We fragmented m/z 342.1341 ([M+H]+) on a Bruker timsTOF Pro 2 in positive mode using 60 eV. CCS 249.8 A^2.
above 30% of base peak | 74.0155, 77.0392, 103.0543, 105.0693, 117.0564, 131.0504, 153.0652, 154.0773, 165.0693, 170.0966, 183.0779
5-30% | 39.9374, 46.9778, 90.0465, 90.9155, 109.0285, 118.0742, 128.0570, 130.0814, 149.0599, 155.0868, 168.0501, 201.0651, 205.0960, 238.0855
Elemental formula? C19H19NO5
Annotate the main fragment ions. 170.0966 C12H12N+, 131.0504 C9H7O+, 103.0543 C8H7+, 77.0392 C6H5+, 74.0155 C6H2+
Signature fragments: 77.0392 = phenyl
Which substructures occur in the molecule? carboxylic acid; amide; benzene ring
Structure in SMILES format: CC1Oc2ccccc2OC1C(=O)NCCc1cccc(C(=O)O)c1
